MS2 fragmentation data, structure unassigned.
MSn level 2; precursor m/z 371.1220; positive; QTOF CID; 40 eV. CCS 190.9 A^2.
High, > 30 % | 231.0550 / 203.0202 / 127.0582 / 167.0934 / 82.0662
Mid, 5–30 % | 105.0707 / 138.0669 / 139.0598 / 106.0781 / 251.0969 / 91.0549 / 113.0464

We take [M+H]+, so the intact neutral weighs 371.1220 - 1.0073 = 370.1147 Da.
Formula: C15H22N4O3S2, +3.8 ppm, RDBE 7 (one of 122 candidates at 10 ppm).
Annotated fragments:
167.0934 C7H11N4O+, loss of C8H12O2S2
138.0669 C6H8N3O+, loss of C9H15NO2S2
127.0582 C7H11S+, loss of C8H12N4O3S
82.0662 C5H8N+, loss of C10H15N3O3S2
Fragment-to-structure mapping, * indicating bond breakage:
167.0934 *N1CCC(c2nc(=O)[nH][nH]2)CC1
82.0662 *C1CCN(*)CC1
Conclusion: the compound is s1c(C(C)(C)C)ccc1S(=O)(=O)N1CCC(c2nc(=O)[nH][nH]2)CC1, formula C15H22N4O3S2.
